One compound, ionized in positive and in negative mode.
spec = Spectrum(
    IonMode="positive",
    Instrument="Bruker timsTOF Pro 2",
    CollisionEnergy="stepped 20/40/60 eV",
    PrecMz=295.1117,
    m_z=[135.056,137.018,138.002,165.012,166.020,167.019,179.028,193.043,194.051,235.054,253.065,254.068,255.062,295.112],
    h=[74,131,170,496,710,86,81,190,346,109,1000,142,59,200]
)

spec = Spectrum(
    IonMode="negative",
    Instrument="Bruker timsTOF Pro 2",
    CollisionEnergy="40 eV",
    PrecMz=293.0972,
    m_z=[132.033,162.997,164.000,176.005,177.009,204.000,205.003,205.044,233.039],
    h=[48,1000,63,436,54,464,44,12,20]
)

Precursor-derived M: 294.1044 from 295.1117 as [M+H]+; 294.1045 from 293.0972 as [M-H]-.
FORMULA	C14H18N2O3S
FRAGMENTS	from the [M+H]+ precursor, 253.065 C11H13N2O3S+; 194.051 C9H10N2OS+; 193.043 C9H9N2OS+; 166.020 C7H6N2OS+; 165.012 C7H5N2OS+
SMILES	CCOc1ccc2nc(SCC(=O)OC(C)C)[nH]c2c1
NAME	propan-2-yl 2-[(6-ethoxy-1H-1,3-benzodiazol-2-yl)sulfanyl]acetate
